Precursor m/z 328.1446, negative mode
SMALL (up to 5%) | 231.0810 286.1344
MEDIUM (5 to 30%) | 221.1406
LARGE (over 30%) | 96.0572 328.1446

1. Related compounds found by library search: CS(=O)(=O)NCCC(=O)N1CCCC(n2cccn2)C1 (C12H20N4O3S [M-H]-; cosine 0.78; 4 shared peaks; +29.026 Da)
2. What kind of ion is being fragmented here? [M-H]-
3. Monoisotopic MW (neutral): 329.1522
4. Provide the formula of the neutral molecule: C13H23N5O3S
5. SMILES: Cc1nc(C)n(C2CCCN(C(=O)CCNS(C)(=O)=O)C2)n1
6. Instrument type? Bruker timsTOF Pro 2
7. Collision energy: stepped 20/40/60 eV
8. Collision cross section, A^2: 175.3
